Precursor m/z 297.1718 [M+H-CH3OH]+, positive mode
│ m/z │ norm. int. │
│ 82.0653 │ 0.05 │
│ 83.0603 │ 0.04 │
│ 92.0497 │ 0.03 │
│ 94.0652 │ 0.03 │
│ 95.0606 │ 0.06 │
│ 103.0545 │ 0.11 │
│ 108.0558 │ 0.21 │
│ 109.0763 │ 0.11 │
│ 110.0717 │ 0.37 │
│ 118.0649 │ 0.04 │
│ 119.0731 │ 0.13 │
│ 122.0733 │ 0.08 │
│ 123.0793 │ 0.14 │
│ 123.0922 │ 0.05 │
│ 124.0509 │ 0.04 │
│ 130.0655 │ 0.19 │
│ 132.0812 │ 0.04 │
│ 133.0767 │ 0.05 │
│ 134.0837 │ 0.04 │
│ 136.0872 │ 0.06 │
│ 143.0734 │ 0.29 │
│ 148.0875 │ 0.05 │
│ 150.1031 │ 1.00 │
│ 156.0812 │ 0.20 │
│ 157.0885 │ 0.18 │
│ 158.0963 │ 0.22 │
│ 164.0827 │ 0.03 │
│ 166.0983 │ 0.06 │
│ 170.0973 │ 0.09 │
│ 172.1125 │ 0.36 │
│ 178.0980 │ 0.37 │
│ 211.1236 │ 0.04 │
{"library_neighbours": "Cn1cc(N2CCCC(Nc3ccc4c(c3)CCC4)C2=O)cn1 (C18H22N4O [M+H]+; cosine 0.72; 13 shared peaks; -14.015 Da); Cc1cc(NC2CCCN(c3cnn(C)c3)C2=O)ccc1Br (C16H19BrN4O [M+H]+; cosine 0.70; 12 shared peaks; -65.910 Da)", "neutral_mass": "328.1899", "candidate_formulas": "C15H25FN4O3 (-1.0 ppm), C18H24N4O2 (+2.5 ppm), C10H28N6O4S (+4.5 ppm), C10H29ClN8S (-5.2 ppm), C13H24F4N4O (+6.4 ppm); 30 CHNOPSFCl formulas within 10 ppm", "formula": "C18H24N4O2", "smiles": "COC(C)c1cccc(NC2CCCN(c3cnn(C)c3)C2=O)c1", "name": "3-{[3-(1-methoxyethyl)phenyl]amino}-1-(1-methyl-1H-pyrazol-4-yl)piperidin-2-one", "instrument": "Bruker timsTOF Pro 2", "collision_energy": "40 eV", "ccs": "179.4"}
